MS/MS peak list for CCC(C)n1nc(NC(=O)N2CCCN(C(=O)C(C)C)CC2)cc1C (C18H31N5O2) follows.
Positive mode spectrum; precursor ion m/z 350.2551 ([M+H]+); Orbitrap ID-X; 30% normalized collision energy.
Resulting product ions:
(180.1131, 1000)(C9H14N3O+) (171.1491, 653)(C9H19N2O+) (124.0502, 151)(C5H6N3O+) (101.1069, 100)(C5H13N2+) (128.1068, 79)(C7H14NO+) (127.0862, 46)(C6H11N2O+) (126.0655, 44)(C5H8N3O+)
